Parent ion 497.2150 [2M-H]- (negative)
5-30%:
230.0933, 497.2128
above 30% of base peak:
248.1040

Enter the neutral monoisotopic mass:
249.1113
Assigned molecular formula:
C12H15N3O3
Key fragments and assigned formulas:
248.1040 C12H14N3O3-; 230.0933 C12H12N3O2-
Key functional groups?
carboxylic acid, amide, pyrazole
Top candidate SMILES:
O=C(NC1CC2CC(C(=O)O)CC21)c1ccn[nH]1
Which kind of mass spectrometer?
Bruker timsTOF Pro 2
CE:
20 eV
CCS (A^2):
217.5
